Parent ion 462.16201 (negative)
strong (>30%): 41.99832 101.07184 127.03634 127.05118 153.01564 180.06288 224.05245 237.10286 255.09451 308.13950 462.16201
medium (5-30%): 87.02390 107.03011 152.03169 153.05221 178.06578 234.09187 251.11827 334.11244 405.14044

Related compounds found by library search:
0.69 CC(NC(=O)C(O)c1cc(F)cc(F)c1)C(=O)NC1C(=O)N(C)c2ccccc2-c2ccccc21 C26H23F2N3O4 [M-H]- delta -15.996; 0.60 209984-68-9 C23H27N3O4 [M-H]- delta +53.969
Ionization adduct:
[M-H]-
Formula:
C26H23F2N3O3
Which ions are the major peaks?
308.13950 C18H18N3O2-, 237.10286 C15H13N2O-, 224.05245 C11H8F2NO2-, 180.06288 C10H8F2N-, 127.05118 C5H7N2O2-, 127.03634 C7H5F2-, 101.07184 C4H9N2O-, 41.99832 CNO-
Diagnostic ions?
41.99832 = cyanate
Please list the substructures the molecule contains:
amide; lactam; benzene ring; aryl fluoride
Any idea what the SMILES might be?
CC(NC(=O)Cc1cc(F)cc(F)c1)C(=O)NC1C(=O)N(C)c2ccccc2-c2ccccc21
Which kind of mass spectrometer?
Orbitrap ID-X, MSn scans merged into one pseudo-MS2
Which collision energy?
NCE 15/20/40/60 merged
